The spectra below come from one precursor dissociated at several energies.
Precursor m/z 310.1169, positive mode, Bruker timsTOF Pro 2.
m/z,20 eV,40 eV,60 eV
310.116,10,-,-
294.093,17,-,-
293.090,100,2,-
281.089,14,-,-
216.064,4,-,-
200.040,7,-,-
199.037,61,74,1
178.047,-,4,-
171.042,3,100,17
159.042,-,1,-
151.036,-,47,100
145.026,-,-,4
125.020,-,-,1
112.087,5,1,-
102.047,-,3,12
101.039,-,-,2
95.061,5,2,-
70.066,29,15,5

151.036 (C9H5F2+) becomes the base peak at high energy, while 293.090 (C15H12F3N2O+) holds that role at low energy.
{"adduct": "[M+H]+", "formula": "C15H14F3N3O", "smiles": "C(=Cc1nc(C2(N)CCC2)no1)c1cccc(C(F)(F)F)c1"}
